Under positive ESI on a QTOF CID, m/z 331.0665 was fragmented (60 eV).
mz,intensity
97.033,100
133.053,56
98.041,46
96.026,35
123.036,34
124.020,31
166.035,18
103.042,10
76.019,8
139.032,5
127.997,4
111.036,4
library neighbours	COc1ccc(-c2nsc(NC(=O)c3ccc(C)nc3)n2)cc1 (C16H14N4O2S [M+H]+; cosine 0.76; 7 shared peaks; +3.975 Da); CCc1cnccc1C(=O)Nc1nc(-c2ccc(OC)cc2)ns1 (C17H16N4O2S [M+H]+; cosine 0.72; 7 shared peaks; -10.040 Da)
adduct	[M+H]+
formula	C15H11FN4O2S
smiles	COc1cccc(-c2nsc(NC(=O)c3ccncc3F)n2)c1
